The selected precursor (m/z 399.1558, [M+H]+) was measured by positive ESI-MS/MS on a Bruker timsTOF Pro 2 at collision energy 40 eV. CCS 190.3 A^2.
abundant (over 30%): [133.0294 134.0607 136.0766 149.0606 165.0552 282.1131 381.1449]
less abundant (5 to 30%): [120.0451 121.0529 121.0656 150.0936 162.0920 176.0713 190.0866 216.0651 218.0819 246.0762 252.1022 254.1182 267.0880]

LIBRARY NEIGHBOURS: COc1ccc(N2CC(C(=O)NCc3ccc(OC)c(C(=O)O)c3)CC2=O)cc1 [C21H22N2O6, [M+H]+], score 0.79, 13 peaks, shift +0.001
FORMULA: C21H22N2O6
PRECURSOR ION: C21H23N2O6+
FRAGMENTS: 381.1449 C21H21N2O5+, 165.0552 C9H9O3+, 136.0766 C8H10NO+, 134.0607 C8H8NO+, 133.0294 C8H5O2+
SMILES: COc1ccc(CNC(=O)C2CC(=O)N(c3ccccc3OC)C2)cc1C(=O)O
